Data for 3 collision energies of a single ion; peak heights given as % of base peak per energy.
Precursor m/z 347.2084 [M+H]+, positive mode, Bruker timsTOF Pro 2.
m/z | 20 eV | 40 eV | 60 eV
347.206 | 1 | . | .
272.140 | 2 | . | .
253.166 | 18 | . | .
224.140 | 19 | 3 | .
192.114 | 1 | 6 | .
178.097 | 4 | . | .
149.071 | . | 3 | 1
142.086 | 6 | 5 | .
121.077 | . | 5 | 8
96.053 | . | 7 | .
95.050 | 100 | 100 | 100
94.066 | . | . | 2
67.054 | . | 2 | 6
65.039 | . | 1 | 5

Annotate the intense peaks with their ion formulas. 253.166 C12H21N4O2+, 224.140 C11H18N3O2+, 95.050 C6H7O+. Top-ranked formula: C18H26N4O3. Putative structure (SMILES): n1(C)cc(C2C(CNCc3occc3C)CC(=O)N2CCOC)cn1.
